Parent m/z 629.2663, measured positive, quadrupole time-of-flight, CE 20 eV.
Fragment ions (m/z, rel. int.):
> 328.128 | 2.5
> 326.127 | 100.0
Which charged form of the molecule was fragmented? [2M+Na]+
Mass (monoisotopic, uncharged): 303.1383
So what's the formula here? C16H18FN3O2
